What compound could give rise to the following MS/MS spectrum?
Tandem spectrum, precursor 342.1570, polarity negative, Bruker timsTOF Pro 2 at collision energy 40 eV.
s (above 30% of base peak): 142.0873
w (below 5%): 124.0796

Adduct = [M-H]-
Formula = C17H21N5O3
Rdbe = 10
Smiles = O=C(Nc1cnn(Cc2cccnc2)c1)NC1CCC(C(=O)O)CC1
Name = 4-[({1-[(pyridin-3-yl)methyl]-1H-pyrazol-4-yl}carbamoyl)amino]cyclohexane-1-carboxylic acid
